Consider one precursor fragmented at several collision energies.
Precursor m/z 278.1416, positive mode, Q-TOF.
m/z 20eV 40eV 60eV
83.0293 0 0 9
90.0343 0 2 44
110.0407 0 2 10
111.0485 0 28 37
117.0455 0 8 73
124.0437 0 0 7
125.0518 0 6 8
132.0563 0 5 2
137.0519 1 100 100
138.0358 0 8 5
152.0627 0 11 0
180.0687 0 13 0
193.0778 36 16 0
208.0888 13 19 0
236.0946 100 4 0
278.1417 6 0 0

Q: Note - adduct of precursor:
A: [M+H]+
Q: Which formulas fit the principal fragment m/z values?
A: 236.0946 C10H11FN5O+, 180.0687 C7H7FN5+, 111.0485 C6H6FN+, 90.0343 C6H4N+
Q: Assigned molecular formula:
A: C13H16FN5O
Q: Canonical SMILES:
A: c1(-c2ccc(NC(=O)CC)cc2F)nnnn1C(C)C
